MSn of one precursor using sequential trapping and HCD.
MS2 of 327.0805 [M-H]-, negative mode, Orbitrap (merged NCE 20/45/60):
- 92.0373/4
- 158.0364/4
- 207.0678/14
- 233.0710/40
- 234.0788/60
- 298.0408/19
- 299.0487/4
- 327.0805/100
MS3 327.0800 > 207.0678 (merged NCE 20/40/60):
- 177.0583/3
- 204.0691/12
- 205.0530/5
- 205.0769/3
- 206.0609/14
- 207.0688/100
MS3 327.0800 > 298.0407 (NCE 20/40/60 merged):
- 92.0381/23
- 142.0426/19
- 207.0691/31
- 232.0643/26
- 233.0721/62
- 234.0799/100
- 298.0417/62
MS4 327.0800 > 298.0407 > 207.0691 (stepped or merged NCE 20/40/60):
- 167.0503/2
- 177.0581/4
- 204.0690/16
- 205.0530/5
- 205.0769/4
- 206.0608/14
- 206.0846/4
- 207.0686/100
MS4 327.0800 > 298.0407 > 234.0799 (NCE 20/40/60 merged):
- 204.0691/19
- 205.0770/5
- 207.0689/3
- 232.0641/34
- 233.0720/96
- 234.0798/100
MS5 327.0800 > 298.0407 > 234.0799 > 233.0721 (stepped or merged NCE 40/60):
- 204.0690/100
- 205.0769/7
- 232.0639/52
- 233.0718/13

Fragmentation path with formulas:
C17H15N2O3S- -(C2H5)-> C15H10N2O3S-
- Proposed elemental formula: C17H16N2O3S
- What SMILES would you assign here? CCOc1ccc2cc(S(=O)(=O)Nc3ccncc3)ccc2c1
